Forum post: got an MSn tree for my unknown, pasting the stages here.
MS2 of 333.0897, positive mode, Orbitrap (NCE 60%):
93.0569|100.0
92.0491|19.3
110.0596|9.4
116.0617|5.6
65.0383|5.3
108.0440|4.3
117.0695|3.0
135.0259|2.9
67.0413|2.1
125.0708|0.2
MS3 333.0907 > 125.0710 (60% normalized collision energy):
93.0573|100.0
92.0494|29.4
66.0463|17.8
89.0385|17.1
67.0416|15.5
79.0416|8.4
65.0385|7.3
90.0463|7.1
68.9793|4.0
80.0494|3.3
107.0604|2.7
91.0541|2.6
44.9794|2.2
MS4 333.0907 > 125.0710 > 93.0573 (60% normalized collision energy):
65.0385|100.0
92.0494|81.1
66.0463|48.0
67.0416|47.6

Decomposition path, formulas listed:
C16H17N2O4S+ -(C10H8O3S)-> C6H9N2O+ -(H2NO)-> C6H7N+
Question: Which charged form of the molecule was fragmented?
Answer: [M+H]+
Question: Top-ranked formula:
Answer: C16H16N2O4S
Question: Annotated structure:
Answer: O=C(NOCc1cccnc1)C1CCS(=O)(=O)c2ccccc21
